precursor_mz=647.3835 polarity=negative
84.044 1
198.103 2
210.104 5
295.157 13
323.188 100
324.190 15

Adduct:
[2M-H]-
Neutral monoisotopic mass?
324.1950
Molecular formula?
C19H24N4O
What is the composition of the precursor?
C38H47N8O2-
Does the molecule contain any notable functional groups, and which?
amide; pyridine; piperidine; pyrazole
Best-matching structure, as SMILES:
c1(-c2cc(C3CCN(C(=O)C4(C)CCC4)CC3)n[nH]2)ccncc1
MS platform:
Bruker timsTOF Pro 2
Which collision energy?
60 eV
CCS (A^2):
271.3
